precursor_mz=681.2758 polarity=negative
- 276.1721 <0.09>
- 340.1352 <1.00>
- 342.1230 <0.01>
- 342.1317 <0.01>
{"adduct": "[2M-H]-", "formula": "C15H23N3O4S", "rdbe": "6", "smiles": "CC1(C)COCCN1CCNC(=O)c1ccc(S(N)(=O)=O)cc1", "instrument": "Bruker timsTOF Pro 2", "collision_energy": "20/40/60 eV combined", "ccs": "258.7"}
